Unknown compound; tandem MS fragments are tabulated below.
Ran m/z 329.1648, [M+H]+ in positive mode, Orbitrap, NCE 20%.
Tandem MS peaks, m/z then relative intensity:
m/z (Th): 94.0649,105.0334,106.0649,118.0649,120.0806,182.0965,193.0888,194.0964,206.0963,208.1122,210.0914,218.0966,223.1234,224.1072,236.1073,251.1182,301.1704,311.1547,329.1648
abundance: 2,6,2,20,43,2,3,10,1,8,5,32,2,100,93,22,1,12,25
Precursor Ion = C22H21N2O+
Fragments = 311.1547 C22H19N2+, 251.1182 C16H15N2O+, 236.1073 C16H14NO+, 224.1072 C15H14NO+, 218.0966 C16H12N+, 194.0964 C14H12N+, 120.0806 C8H10N+, 118.0649 C8H8N+
Neutral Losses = H2O (water) to 311.1547, C6H6 (benzene) to 251.1182
Diagnostic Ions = 105.0334 = benzoyl
Formula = C22H20N2O
Rdbe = 14
Smiles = O=C(c1ccccc1)C1N(c2ccccc2)CCN1c1ccccc1
Name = (1,3-Diphenyl-2-imidazolidinyl)(phenyl)methanone
